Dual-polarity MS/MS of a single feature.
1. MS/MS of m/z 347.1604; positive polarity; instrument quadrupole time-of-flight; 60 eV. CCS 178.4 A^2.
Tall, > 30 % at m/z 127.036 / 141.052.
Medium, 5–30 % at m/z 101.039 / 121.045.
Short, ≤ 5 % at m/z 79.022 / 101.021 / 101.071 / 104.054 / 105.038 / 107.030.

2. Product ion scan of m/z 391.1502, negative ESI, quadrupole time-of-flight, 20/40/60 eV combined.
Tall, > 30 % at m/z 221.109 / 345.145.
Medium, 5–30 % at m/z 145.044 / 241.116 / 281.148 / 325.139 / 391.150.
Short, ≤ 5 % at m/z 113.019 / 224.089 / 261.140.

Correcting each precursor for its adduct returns 346.1531 from 347.1604 as [M+H]+, 346.1520 from 391.1502 as [M+HCOO]-.
Formula: C16H24F2N2O2S
Fragments: from the [M+H]+ precursor, 127.036 C7H5F2+; 101.071 C4H9N2O+; 79.022 C2H7OS+
Name: 1-[1-(2,4-difluorophenyl)-2,2-dimethylpropyl]-3-(1-methanesulfinylpropan-2-yl)urea
Smiles: CC(CS(C)=O)NC(=O)NC(c1ccc(F)cc1F)C(C)(C)C
